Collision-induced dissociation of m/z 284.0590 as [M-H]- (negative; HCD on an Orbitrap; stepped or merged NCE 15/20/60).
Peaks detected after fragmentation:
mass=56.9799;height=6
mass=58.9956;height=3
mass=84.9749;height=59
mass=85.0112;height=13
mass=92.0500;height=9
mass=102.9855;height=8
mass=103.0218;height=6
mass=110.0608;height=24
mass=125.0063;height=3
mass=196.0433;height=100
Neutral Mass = 285.0671
Precursor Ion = C12H14NO5S-
Fragments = 196.0433 C9H10NO2S-, 110.0608 C6H8NO-, 102.9855 C3H3O2S-, 85.0112 C4H5S-, 84.9749 C3HOS-
Formula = C12H15NO5S
Rdbe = 6
Class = Amino acids, peptides, and analogues
Groups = carboxylic acid, lactam, alcohol, thioether
Name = faropenem
Smiles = O1CCCC1C1=C(C(=O)O)N2C(=O)C(C(C)O)C2S1
